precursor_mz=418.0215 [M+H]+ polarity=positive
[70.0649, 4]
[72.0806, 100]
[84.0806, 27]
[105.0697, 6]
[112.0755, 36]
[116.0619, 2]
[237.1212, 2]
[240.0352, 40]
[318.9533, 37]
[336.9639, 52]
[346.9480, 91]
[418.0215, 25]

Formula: C18H16BrN3O2S
Fragments: 346.9480 C14H8BrN2O2S+, 318.9533 C13H8BrN2OS+, 112.0755 C6H10NO+, 84.0806 C5H10N+, 72.0806 C4H10N+, 70.0649 C4H8N+
Neutral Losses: C4H9N (pyrrolidine) to 346.9480
Smiles: O=C(Cn1cnc2scc(-c3ccc(Br)cc3)c2c1=O)N1CCCC1
Instrument: Orbitrap ID-X
Collision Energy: NCE 30
